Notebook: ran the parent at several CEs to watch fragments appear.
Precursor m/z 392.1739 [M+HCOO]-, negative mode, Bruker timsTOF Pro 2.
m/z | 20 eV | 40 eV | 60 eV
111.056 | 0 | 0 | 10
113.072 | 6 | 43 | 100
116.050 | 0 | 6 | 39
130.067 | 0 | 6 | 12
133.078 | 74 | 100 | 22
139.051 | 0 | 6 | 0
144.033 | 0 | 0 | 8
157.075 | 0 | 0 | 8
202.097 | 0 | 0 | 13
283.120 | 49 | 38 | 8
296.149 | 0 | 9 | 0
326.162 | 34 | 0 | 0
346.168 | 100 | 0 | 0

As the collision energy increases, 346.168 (C17H21FN5O2-) gives way to 113.072 (C5H9N2O-) as the dominant ion.
Major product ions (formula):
346.168 C17H21FN5O2-; 326.162 C17H20N5O2-; 283.120 C15H15N4O2-; 202.097 C11H12N3O-; 133.078 C5H10FN2O-; 116.050 C8H6N-; 113.072 C5H9N2O-; 111.056 C5H7N2O-
What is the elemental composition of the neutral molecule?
C17H22FN5O2
What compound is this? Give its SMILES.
Cc1ccn(-c2ccccc2CNC(=O)NC(C)C(=O)NCCF)n1
